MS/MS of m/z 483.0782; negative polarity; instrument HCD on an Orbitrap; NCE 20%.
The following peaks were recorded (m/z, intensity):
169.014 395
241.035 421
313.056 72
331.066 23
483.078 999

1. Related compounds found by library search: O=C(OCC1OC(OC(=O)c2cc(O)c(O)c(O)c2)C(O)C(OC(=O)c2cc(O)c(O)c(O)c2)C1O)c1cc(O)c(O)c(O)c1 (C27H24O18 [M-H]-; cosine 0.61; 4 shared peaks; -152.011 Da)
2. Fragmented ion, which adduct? [M-H]-
3. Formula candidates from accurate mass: C20H20O14 (+0.4 ppm), C16H22ClF5N2O5S (-0.7 ppm), C14H27ClFN2O9PS (+1.5 ppm); 253 CHNOPSFCl formulas within 5 ppm
4. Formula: C20H20O14
5. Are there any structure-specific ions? 169.014 = gallate
6. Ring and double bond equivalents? 11
7. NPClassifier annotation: Shikimates and Phenylpropanoids; Phenolic acids (C6-C1)
8. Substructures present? ester, phenol, alcohol, benzene ring
9. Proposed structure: O=C(OCC1OC(O)C(O)(COC(=O)c2cc(O)c(O)c(O)c2)C1O)c1cc(O)c(O)c(O)c1
10. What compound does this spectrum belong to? Hamamelitannin
11. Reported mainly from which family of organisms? Hamamelidaceae
